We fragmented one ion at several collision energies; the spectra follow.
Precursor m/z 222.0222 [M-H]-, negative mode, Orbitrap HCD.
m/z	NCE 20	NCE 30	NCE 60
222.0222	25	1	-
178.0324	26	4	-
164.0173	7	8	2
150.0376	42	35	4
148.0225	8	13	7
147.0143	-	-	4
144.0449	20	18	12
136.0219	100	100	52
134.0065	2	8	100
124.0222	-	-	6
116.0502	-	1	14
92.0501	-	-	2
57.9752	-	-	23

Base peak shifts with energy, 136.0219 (C7H6NS-) first, then 134.0065 (C7H4NS-) at the top of the ramp.
{"fragments": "178.0324 C9H8NOS-; 150.0376 C8H8NS-; 148.0225 C8H6NS-; 144.0449 C9H6NO-; 136.0219 C7H6NS-; 134.0065 C7H4NS-; 116.0502 C8H6N-; 57.9752 CNS-", "formula": "C10H9NO3S", "smiles": "O=C(O)CN1C(=O)CSc2ccccc21"}
